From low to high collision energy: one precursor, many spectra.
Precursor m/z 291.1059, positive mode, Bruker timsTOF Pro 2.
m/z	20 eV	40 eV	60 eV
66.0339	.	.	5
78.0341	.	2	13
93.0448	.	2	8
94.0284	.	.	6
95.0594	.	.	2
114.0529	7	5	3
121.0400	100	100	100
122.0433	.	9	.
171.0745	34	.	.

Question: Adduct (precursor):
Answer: [M+H]+
Question: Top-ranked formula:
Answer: C11H13F3N4O2
Question: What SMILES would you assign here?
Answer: C(=O)(NCC(=O)N(C)CC(F)(F)F)Nc1cccnc1
